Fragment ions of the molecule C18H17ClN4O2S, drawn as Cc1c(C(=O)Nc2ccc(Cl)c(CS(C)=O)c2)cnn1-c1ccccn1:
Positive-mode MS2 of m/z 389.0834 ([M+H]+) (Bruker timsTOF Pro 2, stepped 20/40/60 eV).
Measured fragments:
S (above 30% of base peak): 186.0671, 325.0865 [C17H14ClN4O+], 326.0937
M (5-30%): 78.0341 [C5H4N+], 145.0401, 166.0062 [C8H5ClNO+], 389.0848 [C18H18ClN4O2S+]
W (below 5%): 138.0110 [C7H5ClN+], 184.0517
Ion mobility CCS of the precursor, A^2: 181.5
